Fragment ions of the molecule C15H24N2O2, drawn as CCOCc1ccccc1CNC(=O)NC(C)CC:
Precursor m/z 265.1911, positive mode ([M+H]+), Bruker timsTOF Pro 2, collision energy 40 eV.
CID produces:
m/z (Th)	intensity	Annotation
77.039	138	C6H5+
91.055	208	C7H7+
93.070	516	C7H9+
103.054	25	C8H7+
105.070	352	C8H9+
120.081	999	C8H10N+
146.062	50	C9H8NO+
Ion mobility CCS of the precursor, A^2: 162.2
